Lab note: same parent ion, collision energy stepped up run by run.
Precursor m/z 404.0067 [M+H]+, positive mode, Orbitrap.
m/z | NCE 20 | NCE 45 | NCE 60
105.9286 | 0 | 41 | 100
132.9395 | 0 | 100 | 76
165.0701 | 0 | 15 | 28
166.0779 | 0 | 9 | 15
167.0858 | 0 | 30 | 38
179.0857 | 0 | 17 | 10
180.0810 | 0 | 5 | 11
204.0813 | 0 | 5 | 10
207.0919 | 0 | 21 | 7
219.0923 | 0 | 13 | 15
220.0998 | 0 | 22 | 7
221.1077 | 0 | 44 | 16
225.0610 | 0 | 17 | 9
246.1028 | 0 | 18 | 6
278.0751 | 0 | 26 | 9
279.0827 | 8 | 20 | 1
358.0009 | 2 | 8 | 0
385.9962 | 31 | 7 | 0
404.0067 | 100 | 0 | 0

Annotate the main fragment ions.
385.9962 C17H13BrN3OS+; 279.0827 C16H13N3S+; 278.0751 C16H12N3S+; 219.0923 C15H11N2+; 167.0858 C13H11+; 166.0779 C13H10+; 165.0701 C13H9+
State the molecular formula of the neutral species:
C17H14BrN3O2S
Connectivity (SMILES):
O=C(O)CSc1nnc(Br)n1-c1ccc(C2CC2)c2ccccc12
Q: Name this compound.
Lesinurad
